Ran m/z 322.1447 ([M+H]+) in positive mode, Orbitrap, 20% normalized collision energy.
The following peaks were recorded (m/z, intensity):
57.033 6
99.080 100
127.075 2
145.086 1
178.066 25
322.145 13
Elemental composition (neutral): C17H20FNO4. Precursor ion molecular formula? C17H21FNO4+. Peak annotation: 178.066 C10H9FNO+; 99.080 C6H11O+; 57.033 C3H5O+. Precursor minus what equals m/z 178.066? C7H12O3. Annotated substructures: carboxylic acid; amide; benzene ring; aryl fluoride. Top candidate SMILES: CC1(C(=O)N2CCc3cc(F)c(C(=O)O)cc3C2)CCCOC1.
